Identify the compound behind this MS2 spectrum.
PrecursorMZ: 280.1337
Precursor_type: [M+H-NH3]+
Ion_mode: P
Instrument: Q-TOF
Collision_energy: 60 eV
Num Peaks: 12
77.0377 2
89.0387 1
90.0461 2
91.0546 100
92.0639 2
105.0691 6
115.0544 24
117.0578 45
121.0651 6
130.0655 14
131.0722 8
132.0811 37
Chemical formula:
C18H20N2O2
Substructures:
amide; methoxy; primary amine; benzene ring
Enter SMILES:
COc1ccccc1CC(=O)NC1Cc2ccccc2C1N
Molecule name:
N-[(1R,2R)-1-amino-2,3-dihydro-1H-inden-2-yl]-2-(2-methoxyphenyl)acetamide
